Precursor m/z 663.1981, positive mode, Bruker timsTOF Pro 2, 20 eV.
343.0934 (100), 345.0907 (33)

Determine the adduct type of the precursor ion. [2M+Na]+. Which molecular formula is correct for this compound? C15H17ClN4O2. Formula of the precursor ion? C30H34Cl2N8NaO4+.
